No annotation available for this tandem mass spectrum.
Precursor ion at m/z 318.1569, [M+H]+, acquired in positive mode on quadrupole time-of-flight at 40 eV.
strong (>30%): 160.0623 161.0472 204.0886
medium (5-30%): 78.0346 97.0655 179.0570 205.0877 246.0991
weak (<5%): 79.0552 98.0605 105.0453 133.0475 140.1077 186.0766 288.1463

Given [M+H]+, one obtains M = 318.1569 - 1.0073 = 317.1496 Da.
Q: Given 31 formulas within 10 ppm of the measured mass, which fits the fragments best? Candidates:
C13H24N3O4P -2.6 ppm, 98%
C15H19N5O3 +2.6 ppm, 100%
C14H24ClN3O3 -3.1 ppm, 96%
C12H20F5N3O -9.6 ppm, 91%
On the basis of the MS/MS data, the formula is C15H19N5O3 (+2.6 ppm; 9 rings and double bonds).
Candidate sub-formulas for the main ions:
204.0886 C9H10N5O+, loss of C6H10O2
161.0472 C7H5N4O+, loss of C8H15NO2
160.0623 C7H6N5+, loss of C8H14O3
97.0655 C6H9O+, loss of C9H11N5O2
78.0346 C5H4N+, loss of C10H16N4O3
Observed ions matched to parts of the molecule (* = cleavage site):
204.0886 *CCN(*)C(=O)c1ccnc2c1nnn2C
161.0472 *C(=O)c1ccnc2c1nnn2C
97.0655 *CC(*)C1CCCO1
The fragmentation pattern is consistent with Cn1nnc2c(C(=O)N3CCOCC3C3CCCO3)ccnc21, formula C15H19N5O3.
Isomeric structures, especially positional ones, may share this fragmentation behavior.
